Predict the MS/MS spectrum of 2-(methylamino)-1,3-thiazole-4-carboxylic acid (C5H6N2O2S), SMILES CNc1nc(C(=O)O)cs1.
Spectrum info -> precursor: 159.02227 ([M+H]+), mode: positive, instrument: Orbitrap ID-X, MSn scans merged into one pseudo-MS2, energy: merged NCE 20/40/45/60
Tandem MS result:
BEGIN PEAKS
ion at 42.03375, 396
ion at 43.02907, 25
ion at 44.97932, 52
ion at 46.99489, 25
ion at 56.97932, 23
ion at 61.01047, 56
ion at 63.99753, 172
ion at 69.04455, 74
ion at 71.99008, 108
ion at 79.02099, 375
ion at 83.99009, 194 C3H2NS+
ion at 113.01674, 102 C4H5N2S+
ion at 116.00385, 57 C3H4N2OS+
ion at 131.02729, 148 C4H7N2OS+
ion at 141.01176, 66 C5H5N2OS+
ion at 159.02230, 999 C5H7N2O2S+
END PEAKS
